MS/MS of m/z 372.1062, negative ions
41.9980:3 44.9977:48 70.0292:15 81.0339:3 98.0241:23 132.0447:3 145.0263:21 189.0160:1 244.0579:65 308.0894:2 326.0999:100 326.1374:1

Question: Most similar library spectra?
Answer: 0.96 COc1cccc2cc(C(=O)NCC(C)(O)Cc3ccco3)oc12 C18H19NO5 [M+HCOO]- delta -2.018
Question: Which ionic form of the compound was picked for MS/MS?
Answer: [M+HCOO]-
Question: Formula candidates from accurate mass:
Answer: C10H18FN3O8 (+0.6 ppm), C16H16F3NO3 (-0.7 ppm), C10H17F3N5O2P (+2.4 ppm), C9H16F3N7OS (-2.8 ppm), C13H17N3O7 (+4.1 ppm); 31 CHNOPSFCl formulas within 5 ppm
Question: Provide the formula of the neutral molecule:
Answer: C16H16F3NO3
Question: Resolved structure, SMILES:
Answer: CC(O)(CNC(=O)c1ccccc1C(F)(F)F)Cc1ccco1
Question: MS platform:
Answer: Orbitrap ID-X
Question: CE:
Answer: stepped or merged NCE 15/20/60
